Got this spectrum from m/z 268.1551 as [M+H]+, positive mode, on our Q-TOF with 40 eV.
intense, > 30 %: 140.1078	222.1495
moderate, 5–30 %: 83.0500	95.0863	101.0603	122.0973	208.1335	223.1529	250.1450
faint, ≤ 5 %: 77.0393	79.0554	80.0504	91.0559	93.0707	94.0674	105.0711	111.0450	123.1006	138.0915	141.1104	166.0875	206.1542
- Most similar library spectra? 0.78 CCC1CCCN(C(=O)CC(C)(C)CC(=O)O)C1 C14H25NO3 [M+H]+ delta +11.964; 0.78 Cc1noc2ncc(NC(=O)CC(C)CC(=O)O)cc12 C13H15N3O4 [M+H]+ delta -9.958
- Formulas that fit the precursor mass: C7H21N7O2S (+0.3 ppm), C14H21NO4 (+2.9 ppm), C12H23F2NOS (+3.7 ppm); 13 CHNOPSFCl formulas within 10 ppm
- Elemental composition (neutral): C14H21NO4
- Exercise: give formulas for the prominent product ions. 250.1450 C14H20NO3+; 222.1495 C13H20NO2+; 208.1335 C12H18NO2+; 140.1078 C8H14NO+; 122.0973 C8H12N+; 101.0603 C5H9O2+; 95.0863 C7H11+; 83.0500 C5H7O+
- What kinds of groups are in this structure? carboxylic acid, amide, pyrrolidine
- Molecular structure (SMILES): O=C(O)CCCCC(=O)N1CC2C3CCC(O3)C2C1
